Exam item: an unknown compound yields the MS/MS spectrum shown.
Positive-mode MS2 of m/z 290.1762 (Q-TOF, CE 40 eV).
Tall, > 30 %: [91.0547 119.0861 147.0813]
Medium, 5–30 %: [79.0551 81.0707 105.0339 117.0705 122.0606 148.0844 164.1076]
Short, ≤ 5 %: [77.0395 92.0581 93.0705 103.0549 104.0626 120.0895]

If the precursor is [M+H]+, then M = 290.1762 - 1.0073 = 289.1689 Da.
Note: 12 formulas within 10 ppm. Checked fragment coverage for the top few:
C17H23NO3 +3.9 ppm, 93%
C11H24N5O2P +7.5 ppm, 52%
C10H20FN7O2 +9.2 ppm, 51%
Formula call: C17H23NO3 | +3.9 ppm | RDBE 7
Assigned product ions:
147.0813 C10H11O+, loss of C7H13NO2
119.0861 C9H11+, loss of C8H13NO3
91.0547 C7H7+, loss of C10H17NO3; benzyl/tropylium
81.0707 C6H9+, loss of C11H15NO3
79.0551 C6H7+, loss of C11H17NO3
Annotation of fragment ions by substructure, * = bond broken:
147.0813 *C(=O)c1cccc(C(C)C)c1
119.0861 *c1cccc(C(C)C)c1
81.0707 *C1CCC(*)CC1
All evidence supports C17H23NO3 with the connectivity C1(C(=O)O)CCC(NC(=O)c2cccc(C(C)C)c2)CC1.
No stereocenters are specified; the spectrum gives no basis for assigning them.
